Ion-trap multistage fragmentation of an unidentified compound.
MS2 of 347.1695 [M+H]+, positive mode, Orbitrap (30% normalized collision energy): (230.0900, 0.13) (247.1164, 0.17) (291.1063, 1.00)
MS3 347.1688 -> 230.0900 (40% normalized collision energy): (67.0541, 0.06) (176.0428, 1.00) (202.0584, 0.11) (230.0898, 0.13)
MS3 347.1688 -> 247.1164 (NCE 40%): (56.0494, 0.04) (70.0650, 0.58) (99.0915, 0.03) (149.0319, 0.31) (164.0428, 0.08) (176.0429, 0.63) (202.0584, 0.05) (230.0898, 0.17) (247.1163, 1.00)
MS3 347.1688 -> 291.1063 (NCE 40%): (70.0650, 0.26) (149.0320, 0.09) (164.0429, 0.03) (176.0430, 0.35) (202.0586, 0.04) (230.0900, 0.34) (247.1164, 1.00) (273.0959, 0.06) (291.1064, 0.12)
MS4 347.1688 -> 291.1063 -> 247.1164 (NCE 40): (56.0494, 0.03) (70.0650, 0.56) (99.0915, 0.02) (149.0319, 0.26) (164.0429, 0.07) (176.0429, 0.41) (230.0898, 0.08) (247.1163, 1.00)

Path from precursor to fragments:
C15H22F3N4O2+ -(C5H11NO2)-> C10H11F3N3+
C15H22F3N4O2+ -(C5H8O2)-> C10H14F3N4+
C15H22F3N4O2+ -(C4H8)-> C11H14F3N4O2+ -(CO2)-> C10H14F3N4+
What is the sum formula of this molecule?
C15H21F3N4O2
Output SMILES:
CC(C)(C)OC(=O)NC1CCN(c2cc(C(F)(F)F)ncn2)CC1
